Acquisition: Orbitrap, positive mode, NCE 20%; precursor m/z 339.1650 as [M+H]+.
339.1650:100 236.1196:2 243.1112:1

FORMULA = C16H23FN4OS
GROUPS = amide, thioether, piperidine, pyrimidine, aryl fluoride
SMILES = CCc1ncnc(N2CCCC(C(=O)N3CCSCC3)C2)c1F
